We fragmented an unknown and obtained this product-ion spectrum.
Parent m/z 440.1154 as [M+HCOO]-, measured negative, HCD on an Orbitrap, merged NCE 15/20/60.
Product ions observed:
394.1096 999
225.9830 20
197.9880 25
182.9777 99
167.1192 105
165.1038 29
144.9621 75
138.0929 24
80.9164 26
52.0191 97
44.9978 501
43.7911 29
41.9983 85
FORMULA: C19H23Cl2N3O2
SMILES: O=C1CC(C2CCCCN2C(=O)NC2CCc3c2ccc(Cl)c3Cl)CN1
